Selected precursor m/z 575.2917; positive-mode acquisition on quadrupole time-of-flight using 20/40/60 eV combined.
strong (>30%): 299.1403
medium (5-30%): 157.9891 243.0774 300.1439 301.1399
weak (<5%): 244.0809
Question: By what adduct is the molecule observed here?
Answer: [2M+Na]+
Question: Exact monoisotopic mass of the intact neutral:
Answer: 276.1508
Question: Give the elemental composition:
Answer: C12H24N2O3S
Question: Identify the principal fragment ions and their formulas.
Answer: 299.1403 C12H24N2NaO3S+; 243.0774 C8H16N2NaO3S+; 157.9891 C3H5NNaO3S+
Question: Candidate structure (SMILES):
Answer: CC1CCN(C(=O)NCCS(=O)(=O)C(C)(C)C)C1
